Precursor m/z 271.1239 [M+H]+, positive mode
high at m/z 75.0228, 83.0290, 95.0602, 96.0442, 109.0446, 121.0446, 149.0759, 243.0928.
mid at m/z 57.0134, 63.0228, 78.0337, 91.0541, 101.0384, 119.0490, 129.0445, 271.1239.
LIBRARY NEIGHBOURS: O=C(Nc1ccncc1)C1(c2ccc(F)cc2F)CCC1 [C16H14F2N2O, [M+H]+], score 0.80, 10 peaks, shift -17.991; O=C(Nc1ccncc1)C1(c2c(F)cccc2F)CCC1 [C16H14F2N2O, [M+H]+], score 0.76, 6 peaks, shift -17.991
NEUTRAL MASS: 270.1168
CANDIDATE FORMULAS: C16H15FN2O (-0.8 ppm), C8H17ClF2N6 (-1.9 ppm), C18H19Cl (-3.3 ppm); 11 CHNOPSFCl formulas within 5 ppm
FORMULA: C16H15FN2O
FRAGMENTS: 121.0446 C8H6F+, 109.0446 C7H6F+, 96.0442 C5H6NO+
SMILES: O=C(Nc1ccncc1)C1(c2ccc(F)cc2)CCC1
INSTRUMENT: Orbitrap ID-X, MSn scans merged into one pseudo-MS2
COLLISION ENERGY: stepped or merged NCE 20/30/40/60
